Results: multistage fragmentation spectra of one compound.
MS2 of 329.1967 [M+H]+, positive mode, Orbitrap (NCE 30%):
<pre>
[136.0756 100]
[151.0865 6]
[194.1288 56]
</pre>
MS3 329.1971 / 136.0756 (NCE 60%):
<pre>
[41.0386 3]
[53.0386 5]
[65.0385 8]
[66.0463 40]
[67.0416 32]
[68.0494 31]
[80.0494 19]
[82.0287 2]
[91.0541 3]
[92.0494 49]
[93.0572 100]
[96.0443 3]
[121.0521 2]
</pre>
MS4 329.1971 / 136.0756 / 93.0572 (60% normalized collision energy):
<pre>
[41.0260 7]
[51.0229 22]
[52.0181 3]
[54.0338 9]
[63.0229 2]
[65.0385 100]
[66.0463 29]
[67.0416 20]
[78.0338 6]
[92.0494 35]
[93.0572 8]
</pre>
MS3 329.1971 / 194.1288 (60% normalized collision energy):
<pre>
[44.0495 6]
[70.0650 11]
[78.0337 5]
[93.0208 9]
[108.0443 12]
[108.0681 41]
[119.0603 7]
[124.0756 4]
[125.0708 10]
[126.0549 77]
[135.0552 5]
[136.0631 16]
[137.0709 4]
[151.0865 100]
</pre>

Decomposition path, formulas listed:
C18H25N4O2+, minus C10H15N3O gives C8H10NO+, minus C2H3O gives C6H7N+
C18H25N4O2+, minus C8H9NO gives C10H16N3O+
Q: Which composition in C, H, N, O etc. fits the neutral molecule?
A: C18H24N4O2
Q: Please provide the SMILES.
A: COc1ccnc(N2CCN(C(=O)c3cc[nH]c3C(C)C)CC2)c1
